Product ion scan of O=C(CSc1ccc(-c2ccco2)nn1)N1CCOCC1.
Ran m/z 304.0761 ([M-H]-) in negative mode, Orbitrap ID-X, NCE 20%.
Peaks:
ABUNDANT (> 30 %): 304.0760 [C14H14N3O3S-],262.0654 [C12H12N3O2S-]
LESS ABUNDANT (5–30 %): 261.0568,191.0824
